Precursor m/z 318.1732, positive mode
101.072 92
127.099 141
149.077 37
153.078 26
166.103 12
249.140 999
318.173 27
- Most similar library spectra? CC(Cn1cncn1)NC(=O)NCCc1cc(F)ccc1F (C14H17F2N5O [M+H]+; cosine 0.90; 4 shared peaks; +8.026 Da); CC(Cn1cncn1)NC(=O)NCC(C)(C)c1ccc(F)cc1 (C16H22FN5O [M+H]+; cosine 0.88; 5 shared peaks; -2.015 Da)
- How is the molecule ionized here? [M+H]+
- From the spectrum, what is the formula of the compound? C16H20FN5O
- What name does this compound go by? 3-{[1-(3-fluorophenyl)cyclopropyl]methyl}-1-[1-(1H-1,2,4-triazol-1-yl)propan-2-yl]urea
- Structure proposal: CC(Cn1cncn1)NC(=O)NCC1(c2cccc(F)c2)CC1
- Instrument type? Bruker timsTOF Pro 2
- CE: 20 eV
- CCS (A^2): 168.7
